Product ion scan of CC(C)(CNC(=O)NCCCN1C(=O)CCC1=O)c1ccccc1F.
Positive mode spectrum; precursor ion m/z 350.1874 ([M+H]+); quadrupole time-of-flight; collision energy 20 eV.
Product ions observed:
INTENSE [over 30%]: [140.0712 / 157.0978]
MODERATE [5 to 30%]: [151.0918 / 168.1186 / 183.0768 / 350.1866]
CCS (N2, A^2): 182.3
